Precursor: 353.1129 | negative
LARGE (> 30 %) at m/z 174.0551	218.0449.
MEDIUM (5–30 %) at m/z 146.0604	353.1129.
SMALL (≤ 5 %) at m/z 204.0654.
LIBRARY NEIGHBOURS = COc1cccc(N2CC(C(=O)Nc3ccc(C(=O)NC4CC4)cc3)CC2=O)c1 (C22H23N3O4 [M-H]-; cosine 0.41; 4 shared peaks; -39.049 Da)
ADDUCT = [M-H]-
FORMULA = C19H18N2O5
SMILES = C(=O)(Nc1cccc(C(=O)O)c1)C1CC(=O)N(c2cccc(OC)c2)C1
INSTRUMENT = Orbitrap ID-X
COLLISION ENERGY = NCE 30%
